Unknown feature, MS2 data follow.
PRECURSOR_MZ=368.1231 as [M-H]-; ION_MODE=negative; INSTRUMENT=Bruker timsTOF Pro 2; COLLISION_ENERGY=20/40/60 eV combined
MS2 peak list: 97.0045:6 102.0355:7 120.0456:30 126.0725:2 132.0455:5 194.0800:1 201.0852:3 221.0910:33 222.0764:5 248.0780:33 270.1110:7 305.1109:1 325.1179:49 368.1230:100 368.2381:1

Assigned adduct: [M-H]-. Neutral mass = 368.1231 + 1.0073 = 369.1304 Da.
93 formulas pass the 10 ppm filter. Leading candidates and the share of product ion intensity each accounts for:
C17H18F3N3O3 +0.9 ppm, 100%
C12H16FN9O4 -1.5 ppm, 100%
C14H19F4N3O4 -2.1 ppm, 100%
C15H23F3NO4P -3.5 ppm, 100%
Peak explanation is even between C17H18F3N3O3 and C12H16FN9O4. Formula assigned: C17H18F3N3O3 (+0.9 ppm, RDBE 9).
Fragment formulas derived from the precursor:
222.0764 C9H11F3NO2-, loss of C8H6N2O
97.0045 C3HN2O2-, loss of C14H16F3NO
Explained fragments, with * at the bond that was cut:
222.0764 *OCC(=O)NC1CCCC(C(F)(F)F)C1
97.0045 *COc1nnc(*)o1
Output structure O=C(COc1nnc(-c2ccccc2)o1)NC1CCCC(C(F)(F)F)C1, formula C17H18F3N3O3.
